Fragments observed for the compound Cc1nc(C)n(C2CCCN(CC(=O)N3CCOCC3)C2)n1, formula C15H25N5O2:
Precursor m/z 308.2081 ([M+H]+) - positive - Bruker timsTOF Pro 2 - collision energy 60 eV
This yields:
#mz|norm. int.|ion
68.0502|7|C4H6N+
70.0656|3|C4H8N+
80.0500|6|C5H6N+
81.0579|6|C5H7N+
94.0653|6|C6H8N+
96.0812|100|C6H10N+
100.0762|22|C5H10NO+
112.0759|4|C6H10NO+
